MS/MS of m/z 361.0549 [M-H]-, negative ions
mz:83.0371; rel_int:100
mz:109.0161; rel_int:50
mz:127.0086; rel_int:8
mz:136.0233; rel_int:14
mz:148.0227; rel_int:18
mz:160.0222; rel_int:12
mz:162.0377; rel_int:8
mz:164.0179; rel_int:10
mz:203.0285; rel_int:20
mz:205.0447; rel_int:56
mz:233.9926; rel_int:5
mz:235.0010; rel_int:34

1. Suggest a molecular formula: C14H14N6O2S2
2. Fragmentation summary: 235.0010 C10H7N2OS2-; 205.0447 C10H9N2OS-; 203.0285 C10H7N2OS-; 127.0086 C3H3N4S-; 109.0161 C3HN4O-; 83.0371 C2H3N4-
3. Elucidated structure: c1nnc(NC(=O)CSCc2nc3sc4c(c3c(=O)[nH]2)CCC4)[nH]1
4. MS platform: Bruker timsTOF Pro 2
5. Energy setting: 60 eV
6. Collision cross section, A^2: 182.5
